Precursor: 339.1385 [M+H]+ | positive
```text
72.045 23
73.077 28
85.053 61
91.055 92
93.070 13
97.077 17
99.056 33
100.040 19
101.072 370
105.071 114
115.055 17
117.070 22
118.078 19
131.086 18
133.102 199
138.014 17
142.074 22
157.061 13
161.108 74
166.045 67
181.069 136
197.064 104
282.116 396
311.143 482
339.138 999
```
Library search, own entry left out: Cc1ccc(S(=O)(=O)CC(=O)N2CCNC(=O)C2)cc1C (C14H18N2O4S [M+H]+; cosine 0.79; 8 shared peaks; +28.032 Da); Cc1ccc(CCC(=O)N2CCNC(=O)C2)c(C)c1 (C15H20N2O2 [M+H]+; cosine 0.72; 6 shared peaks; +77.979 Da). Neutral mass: 338.1300. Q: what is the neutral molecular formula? C16H22N2O4S. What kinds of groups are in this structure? amide; lactam; sulfone; benzene ring; piperazine. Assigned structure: CC(C)(C)c1ccc(S(=O)(=O)CC(=O)N2CCNC(=O)C2)cc1. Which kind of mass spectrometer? Bruker timsTOF Pro 2. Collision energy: stepped 20/40/60 eV. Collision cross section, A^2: 183.5.
